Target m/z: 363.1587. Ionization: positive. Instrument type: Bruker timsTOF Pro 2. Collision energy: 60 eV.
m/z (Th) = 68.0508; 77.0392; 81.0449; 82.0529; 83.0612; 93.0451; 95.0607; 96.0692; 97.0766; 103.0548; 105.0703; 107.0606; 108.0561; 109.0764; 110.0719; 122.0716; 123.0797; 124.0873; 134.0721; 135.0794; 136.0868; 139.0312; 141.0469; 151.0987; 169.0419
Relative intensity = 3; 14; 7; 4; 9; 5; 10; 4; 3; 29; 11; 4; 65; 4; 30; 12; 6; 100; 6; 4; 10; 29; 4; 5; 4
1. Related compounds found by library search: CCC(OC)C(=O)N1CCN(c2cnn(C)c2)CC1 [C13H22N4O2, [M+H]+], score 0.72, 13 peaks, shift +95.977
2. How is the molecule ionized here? [M+H]+
3. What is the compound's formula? C18H23ClN4O2
4. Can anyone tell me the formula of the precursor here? C18H24ClN4O2+
5. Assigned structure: n1(C)cc(N2CCN(C(=O)COc3cc(C)c(Cl)c(C)c3)CC2)cn1
